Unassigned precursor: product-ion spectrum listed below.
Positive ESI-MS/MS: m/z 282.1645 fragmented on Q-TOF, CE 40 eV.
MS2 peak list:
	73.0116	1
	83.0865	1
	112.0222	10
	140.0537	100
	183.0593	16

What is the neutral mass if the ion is [M+H]+? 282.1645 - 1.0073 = 281.1572 Da.
Mass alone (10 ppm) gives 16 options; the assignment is C14H23N3OS, error +3.7 ppm, RDBE 5.
Reading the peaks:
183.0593 C8H11N2OS+, loss of C6H13N
140.0537 C7H10NS+, loss of C7H14N2O
112.0222 C5H6NS+, loss of C9H18N2O
The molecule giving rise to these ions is C1(NC(=O)NCCCc2nc(C)cs2)CCCC1C (C14H23N3OS).
